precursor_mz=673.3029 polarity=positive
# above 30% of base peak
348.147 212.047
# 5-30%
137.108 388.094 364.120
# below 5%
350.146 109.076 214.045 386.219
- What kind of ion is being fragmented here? [2M+Na]+
- Neutral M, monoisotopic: 325.1572
- Provide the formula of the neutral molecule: C14H23N5O2S
- Structure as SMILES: CCC(NS(=O)(=O)c1cn(C(C)C)cn1)c1cnn(CC)c1
- Which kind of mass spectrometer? Bruker timsTOF Pro 2
- CE: 20/40/60 eV combined
- Collision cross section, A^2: 255.6
